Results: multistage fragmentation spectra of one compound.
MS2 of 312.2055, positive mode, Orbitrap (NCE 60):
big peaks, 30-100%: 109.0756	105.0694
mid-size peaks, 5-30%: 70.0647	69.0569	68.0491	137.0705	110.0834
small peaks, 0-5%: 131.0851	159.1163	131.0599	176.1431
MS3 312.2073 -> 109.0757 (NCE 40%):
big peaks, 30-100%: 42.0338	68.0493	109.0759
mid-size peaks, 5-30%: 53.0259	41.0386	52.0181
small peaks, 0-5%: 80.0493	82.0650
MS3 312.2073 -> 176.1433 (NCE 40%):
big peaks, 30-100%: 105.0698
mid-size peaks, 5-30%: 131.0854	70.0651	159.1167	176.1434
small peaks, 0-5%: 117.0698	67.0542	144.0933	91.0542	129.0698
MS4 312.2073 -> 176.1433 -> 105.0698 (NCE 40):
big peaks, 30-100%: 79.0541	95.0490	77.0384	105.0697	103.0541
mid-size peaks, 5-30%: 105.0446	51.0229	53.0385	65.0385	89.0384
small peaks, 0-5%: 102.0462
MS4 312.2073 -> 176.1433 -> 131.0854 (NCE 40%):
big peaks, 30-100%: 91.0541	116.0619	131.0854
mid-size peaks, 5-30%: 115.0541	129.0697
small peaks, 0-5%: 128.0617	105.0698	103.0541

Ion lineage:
C19H26N3O+ -(C13H17NO)-> C6H9N2+
C19H26N3O+ -(C7H8N2O)-> C12H18N+ -(C4H9N)-> C8H9+
C19H26N3O+ -(C7H8N2O)-> C12H18N+ -(C2H7N)-> C10H11+
adduct	[M+H]+
formula	C19H25N3O
smiles	Cc1n[nH]c(C)c1CC(=O)N1CCCC1Cc1ccccc1C
